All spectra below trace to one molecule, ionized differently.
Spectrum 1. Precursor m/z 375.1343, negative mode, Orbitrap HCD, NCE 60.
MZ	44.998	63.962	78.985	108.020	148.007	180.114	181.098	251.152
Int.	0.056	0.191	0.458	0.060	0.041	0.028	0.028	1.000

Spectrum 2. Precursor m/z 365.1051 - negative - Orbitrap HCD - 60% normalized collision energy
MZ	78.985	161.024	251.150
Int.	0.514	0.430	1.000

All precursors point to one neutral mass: 330.1361 from 375.1343 as [M+HCOO]-, 330.1357 from 365.1051 as [M+Cl]-.
Question: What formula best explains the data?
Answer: C13H22N4O4S
Question: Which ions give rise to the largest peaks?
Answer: from the [M+Cl]- precursor, 251.150 C12H19N4O2-, 78.985 CH3O2S-
Question: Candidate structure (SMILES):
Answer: CN(CC(=O)Nc1cnn(CC2CCOCC2)c1)S(C)(=O)=O
